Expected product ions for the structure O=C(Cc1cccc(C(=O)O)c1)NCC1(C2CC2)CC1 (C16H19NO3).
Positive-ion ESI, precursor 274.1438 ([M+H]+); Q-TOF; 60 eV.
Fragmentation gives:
-----
> 67.054:24
> 77.039:517
> 79.055:240
> 82.066:175
> 83.073:39
> 89.039:328
> 90.046:22
> 91.055:192
> 95.086:27
> 105.034:26
> 106.066:21
> 107.050:282
> 110.097:24
> 112.112:41
> 116.050:25
> 117.034:32
> 134.063:24
> 135.045:1000
-----
CCS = 166.6
